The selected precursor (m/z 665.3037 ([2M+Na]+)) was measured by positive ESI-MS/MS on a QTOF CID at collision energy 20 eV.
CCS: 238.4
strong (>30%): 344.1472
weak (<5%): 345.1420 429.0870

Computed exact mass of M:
321.1576
Write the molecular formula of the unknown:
C17H23NO5
Label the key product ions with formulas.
344.1472 C17H23NNaO5+
